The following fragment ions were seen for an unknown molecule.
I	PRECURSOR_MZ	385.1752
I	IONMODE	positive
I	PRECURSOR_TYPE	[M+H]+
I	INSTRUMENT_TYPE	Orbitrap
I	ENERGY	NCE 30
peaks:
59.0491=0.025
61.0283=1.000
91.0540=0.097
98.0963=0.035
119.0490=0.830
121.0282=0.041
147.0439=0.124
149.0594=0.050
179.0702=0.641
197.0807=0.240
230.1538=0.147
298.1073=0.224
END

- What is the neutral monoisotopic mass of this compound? 384.1685
- Assign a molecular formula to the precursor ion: C21H25N2O5+
- Propose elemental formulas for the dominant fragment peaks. 298.1073 C17H16NO4+; 179.0702 C10H11O3+; 147.0439 C9H7O2+; 119.0490 C8H7O+; 61.0283 C2H5O2+
- formula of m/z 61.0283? C2H5O2+
- Losses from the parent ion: C4H9NO (morpholine) to 298.1073
- Formula: C21H24N2O5
- Count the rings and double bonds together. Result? 11
- Substructures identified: amide; methoxy; benzene ring; morpholine
- Proposed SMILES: COCCOc1ccccc1C(=O)Nc1ccc(C(=O)N2CCOCC2)cc1
